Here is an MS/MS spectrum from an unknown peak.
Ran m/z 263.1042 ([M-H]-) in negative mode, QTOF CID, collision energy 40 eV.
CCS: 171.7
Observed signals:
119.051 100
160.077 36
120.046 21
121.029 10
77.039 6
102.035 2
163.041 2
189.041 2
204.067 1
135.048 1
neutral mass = 264.1110
precursor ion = C13H15N2O4-
fragments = 160.077 C10H10NO-; 121.029 C7H5O2-; 120.046 C7H6NO-; 77.039 C6H5-
formula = C13H16N2O4
rdbe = 7
groups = carboxylic acid; amide; benzene ring
name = 4-[(1-carbamoyl-2-methylpropan-2-yl)carbamoyl]benzoic acid
smiles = C(C(N)=O)C(C)(C)NC(=O)c1ccc(C(=O)O)cc1
